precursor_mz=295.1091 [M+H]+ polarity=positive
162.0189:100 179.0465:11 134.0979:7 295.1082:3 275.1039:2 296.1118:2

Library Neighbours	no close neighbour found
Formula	C14H15FN2O4
Fragments	162.0189 C8H4NO3+, 134.0979 C6H13FNO+
Smiles	O=C(NC1(CF)CCOCC1)c1ccc2oc(=O)[nH]c2c1
Instrument	Bruker timsTOF Pro 2
Collision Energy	20 eV
Ccs	166.8
